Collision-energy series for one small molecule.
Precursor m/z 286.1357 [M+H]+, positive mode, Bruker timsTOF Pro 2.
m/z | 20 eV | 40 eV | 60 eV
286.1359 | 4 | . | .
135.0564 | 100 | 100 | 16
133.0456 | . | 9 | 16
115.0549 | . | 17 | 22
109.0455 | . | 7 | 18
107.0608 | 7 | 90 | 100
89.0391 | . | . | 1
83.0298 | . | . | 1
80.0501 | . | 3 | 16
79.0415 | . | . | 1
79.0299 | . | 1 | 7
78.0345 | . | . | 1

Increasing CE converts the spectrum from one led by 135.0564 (C7H7N2O+) to one led by 107.0608 (C6H7N2+).
{"formula": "C16H16FN3O", "smiles": "O=C(CCc1ccncn1)N1CCC1c1ccccc1F"}
